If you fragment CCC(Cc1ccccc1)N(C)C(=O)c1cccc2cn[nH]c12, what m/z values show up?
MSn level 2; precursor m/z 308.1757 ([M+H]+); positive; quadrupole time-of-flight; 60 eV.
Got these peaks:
MZ=90.0344 h=90
MZ=91.0548 h=38
MZ=117.0457 h=100
MZ=145.0409 h=76
CCS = 168.8
